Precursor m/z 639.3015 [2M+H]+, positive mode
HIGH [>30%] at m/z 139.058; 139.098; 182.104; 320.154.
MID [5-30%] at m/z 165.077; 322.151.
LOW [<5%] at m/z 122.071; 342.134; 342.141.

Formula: C15H21N5OS
Fragments: 320.154 C15H22N5OS+, 182.104 C7H12N5O+, 165.077 C7H9N4O+, 139.098 C6H11N4+, 139.058 C8H11S+, 122.071 C6H8N3+
Smiles: CC(C)C(NC(=O)NCc1nnc2n1CCC2)c1cccs1
Instrument: Bruker timsTOF Pro 2
Collision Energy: 40 eV
Ccs: 243.7
